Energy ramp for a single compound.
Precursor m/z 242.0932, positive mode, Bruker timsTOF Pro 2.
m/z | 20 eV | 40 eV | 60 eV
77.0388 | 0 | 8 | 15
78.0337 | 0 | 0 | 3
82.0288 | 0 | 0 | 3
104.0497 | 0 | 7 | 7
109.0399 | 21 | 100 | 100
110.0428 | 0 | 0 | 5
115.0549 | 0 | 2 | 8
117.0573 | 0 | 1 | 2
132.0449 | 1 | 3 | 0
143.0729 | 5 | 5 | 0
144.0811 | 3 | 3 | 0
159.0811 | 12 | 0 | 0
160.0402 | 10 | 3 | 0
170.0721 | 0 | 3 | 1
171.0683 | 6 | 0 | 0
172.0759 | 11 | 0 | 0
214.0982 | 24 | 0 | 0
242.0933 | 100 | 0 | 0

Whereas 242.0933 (C13H12N3O2+) is the most intense fragment under gentle conditions, 109.0399 (C5H5N2O+) prevails under harsh ones.
Which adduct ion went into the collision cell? [M+H-NH3]+
Annotated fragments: 214.0982 C12H12N3O+; 160.0402 C9H6NO2+; 109.0399 C5H5N2O+; 77.0388 C6H5+
What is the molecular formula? C13H14N4O2
Identify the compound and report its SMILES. Cc1ccc(C(N)=O)cc1NC(=O)c1ccnn1C
Best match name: N-(5-carbamoyl-2-methylphenyl)-1-methyl-1H-pyrazole-5-carboxamide
